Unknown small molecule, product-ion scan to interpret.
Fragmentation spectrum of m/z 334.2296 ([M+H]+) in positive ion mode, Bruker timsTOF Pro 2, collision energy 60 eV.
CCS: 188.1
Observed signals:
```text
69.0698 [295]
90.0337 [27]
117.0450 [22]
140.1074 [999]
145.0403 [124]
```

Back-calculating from [M+H]+, 334.2296 - 1.0073 yields a neutral mass of 333.2223 Da.
Note: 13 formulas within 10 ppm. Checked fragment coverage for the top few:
C16H29F2N3O2 -1.4 ppm, 97%
C19H28FN3O +2.0 ppm, 100%
C17H33FNO2P -2.9 ppm, 98%
C18H33ClFNO -3.4 ppm, 98%
Formula C19H28FN3O matches the most product ion signal (+2.0 ppm, 7 rings plus double bonds).
Explaining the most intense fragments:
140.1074 C8H14NO+, loss of C11H15FN2
69.0698 C5H9+, loss of C14H20FN3O
With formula C19H28FN3O, the structure that explains the spectrum is O=C(NCCN1CCC(Nc2ccccc2F)CC1)C1CCCC1.
